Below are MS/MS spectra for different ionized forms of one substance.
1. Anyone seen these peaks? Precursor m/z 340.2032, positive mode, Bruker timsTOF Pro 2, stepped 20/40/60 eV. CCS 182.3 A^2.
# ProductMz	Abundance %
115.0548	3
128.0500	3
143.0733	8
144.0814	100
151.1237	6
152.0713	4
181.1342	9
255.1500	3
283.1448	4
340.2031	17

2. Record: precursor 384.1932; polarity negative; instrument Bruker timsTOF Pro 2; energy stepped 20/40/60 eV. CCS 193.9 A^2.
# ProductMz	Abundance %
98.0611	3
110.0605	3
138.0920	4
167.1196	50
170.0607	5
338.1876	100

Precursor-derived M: 339.1959 from 340.2032 as [M+H]+; 339.1950 from 384.1932 as [M+HCOO]-.
{"formula": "C20H25N3O2", "fragments": "from the [M+HCOO]- precursor, 338.1876 C20H24N3O2-, 170.0607 C11H8NO-, 167.1196 C9H15N2O-, 138.0920 C8H12NO-", "smiles": "Cc1cn(CC(=O)N2CCCC(C(=O)NC3CC3)C2)c2ccccc12"}
